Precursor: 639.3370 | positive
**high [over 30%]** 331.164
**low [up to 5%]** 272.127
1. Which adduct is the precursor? [2M+Na]+
2. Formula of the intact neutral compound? C16H24N2O4
3. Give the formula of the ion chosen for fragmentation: C32H48N4NaO8+
4. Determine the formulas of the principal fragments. 331.164 C16H24N2NaO4+, 272.127 C16H18NO3+
5. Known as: 2-{3-hydroxy-1-[2-(3-methoxyphenoxy)ethyl]piperidin-3-yl}acetamide
6. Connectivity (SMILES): O(C)c1cccc(OCCN2CCCC(O)(CC(N)=O)C2)c1
7. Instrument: Bruker timsTOF Pro 2
8. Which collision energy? 40 eV
9. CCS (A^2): 235.3
